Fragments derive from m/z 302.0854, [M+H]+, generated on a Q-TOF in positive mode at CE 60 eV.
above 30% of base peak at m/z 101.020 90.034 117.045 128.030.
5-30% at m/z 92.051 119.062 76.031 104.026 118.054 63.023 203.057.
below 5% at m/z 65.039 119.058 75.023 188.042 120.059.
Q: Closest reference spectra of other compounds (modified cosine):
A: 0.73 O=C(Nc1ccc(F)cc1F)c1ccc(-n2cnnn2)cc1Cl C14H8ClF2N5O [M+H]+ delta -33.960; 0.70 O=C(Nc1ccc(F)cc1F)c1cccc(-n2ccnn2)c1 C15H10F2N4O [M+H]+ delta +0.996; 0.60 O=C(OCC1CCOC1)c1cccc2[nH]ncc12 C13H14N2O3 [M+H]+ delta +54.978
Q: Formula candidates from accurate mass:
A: C14H9F2N5O (+2.0 ppm), C7H20N5O2PS2 (-4.9 ppm), C13H13F2NO5 (+6.5 ppm), C8H14ClF2N5O3 (+9.3 ppm); 44 CHNOPSFCl formulas within 10 ppm
Q: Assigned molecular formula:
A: C14H9F2N5O
Q: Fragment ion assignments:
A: 128.030 C6H4F2N+, 90.034 C6H4N+
Q: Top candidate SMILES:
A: Fc1cc(F)ccc1NC(=O)c1ccc(-n2cnnn2)cc1
